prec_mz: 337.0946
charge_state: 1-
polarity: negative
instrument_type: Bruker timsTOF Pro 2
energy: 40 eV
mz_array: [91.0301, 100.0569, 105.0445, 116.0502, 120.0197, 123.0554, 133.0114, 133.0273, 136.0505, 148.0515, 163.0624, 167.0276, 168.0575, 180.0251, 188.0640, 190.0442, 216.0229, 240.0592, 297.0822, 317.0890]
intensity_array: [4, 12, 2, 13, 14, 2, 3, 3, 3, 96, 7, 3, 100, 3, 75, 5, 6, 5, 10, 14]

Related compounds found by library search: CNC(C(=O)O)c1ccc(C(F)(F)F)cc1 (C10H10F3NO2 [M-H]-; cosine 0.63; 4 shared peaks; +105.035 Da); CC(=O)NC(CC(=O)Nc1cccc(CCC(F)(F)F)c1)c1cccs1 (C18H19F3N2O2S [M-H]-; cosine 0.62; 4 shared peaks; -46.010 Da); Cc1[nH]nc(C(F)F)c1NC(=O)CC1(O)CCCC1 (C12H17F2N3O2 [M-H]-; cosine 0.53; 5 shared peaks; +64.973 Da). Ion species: [M-H]-. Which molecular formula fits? C15H16F2N4OS. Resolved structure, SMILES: O=C(Nc1nnc(Cc2ccccc2)s1)N1CCCC1C(F)F. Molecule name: (2S)-N-(5-benzyl-1,3,4-thiadiazol-2-yl)-2-(difluoromethyl)pyrrolidine-1-carboxamide.
